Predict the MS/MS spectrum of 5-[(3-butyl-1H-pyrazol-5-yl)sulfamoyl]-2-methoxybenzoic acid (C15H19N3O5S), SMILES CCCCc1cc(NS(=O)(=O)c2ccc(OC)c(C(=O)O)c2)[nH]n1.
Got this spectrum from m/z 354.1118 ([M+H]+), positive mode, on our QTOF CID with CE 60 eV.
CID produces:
(76.0310) 12, (77.0389) 11, (78.0467) 17, (95.0498) 8, (96.0562) 100, (97.0640) 73, (108.0212) 9, (110.0719) 14, (134.0368) 49, (136.0164) 14, (151.0396) 7, (186.0668) 9.
